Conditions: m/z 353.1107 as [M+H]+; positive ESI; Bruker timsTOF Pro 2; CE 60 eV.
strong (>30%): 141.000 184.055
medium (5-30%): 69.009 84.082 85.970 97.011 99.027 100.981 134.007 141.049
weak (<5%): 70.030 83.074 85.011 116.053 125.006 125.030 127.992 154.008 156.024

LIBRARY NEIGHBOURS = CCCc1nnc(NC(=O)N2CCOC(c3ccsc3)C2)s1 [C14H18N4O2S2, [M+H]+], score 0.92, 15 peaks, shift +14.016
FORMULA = C15H20N4O2S2
FRAGMENTS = 184.055 C7H10N3OS+; 141.049 C6H9N2S+; 99.027 C5H7S+; 97.011 C5H5S+; 69.009 C2HN2O+
GROUPS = urea; morpholine; thiophene
SMILES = CCCCc1nnc(NC(=O)N2CCOC(c3ccsc3)C2)s1
NAME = N-(5-butyl-1,3,4-thiadiazol-2-yl)-2-(thiophen-3-yl)morpholine-4-carboxamide
